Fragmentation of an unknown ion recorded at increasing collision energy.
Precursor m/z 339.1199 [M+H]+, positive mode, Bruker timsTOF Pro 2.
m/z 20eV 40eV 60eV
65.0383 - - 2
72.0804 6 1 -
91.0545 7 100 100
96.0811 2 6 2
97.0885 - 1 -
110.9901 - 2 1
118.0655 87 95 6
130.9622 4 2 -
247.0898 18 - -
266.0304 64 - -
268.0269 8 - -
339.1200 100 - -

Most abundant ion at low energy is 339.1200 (C16H23N2O2S2+); at high energy it is 91.0545 (C7H7+).
- Which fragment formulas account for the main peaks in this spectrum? 266.0304 C12H12NO2S2+, 118.0655 C8H8N+, 91.0545 C7H7+
- Deduce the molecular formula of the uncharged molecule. C16H22N2O2S2
- Annotation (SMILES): CCN(CC)Cc1ccc(CNS(=O)(=O)c2cccs2)cc1
